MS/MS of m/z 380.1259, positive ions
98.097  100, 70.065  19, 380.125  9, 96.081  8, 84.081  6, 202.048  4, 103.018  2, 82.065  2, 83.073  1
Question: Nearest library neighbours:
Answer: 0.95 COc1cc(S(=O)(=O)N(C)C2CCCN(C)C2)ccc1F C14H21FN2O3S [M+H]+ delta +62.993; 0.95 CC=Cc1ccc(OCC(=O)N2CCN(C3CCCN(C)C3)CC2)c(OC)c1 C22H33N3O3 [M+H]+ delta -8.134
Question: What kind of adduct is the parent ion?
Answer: [M+H]+
Question: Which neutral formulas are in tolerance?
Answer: C15H20F3N3O3S (+2.3 ppm), C10H21ClF3N7OS (+4.6 ppm), C10H27ClN5O4PS (-6.2 ppm), C14H20ClF2N5O3 (-9.6 ppm); 122 CHNOPSFCl formulas within 10 ppm
Question: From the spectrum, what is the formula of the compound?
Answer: C15H20F3N3O3S
Question: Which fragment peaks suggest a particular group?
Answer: 84.081 = tetrahydropyridinium (piperidine type)
Question: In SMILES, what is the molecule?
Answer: CN1CCCC(NS(=O)(=O)c2ccc(C(=O)NCC(F)(F)F)cc2)C1
Question: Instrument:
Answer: Bruker timsTOF Pro 2
Question: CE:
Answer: 40 eV
Question: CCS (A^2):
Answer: 197.6
